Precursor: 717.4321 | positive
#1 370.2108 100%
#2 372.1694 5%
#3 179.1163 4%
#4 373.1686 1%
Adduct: [2M+Na]+
Formula: C19H29N3O3
Fragments: 370.2108 C19H29N3NaO3+; 179.1163 C8H16N2NaO+
Rdbe: 7
Groups: amide, urea, benzene ring, piperidine
Smiles: CCNC(=O)C1CCCN(C(=O)NC(C)COc2cccc(C)c2)C1
Instrument: Bruker timsTOF Pro 2
Collision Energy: 20/40/60 eV combined
Ccs: 265.2
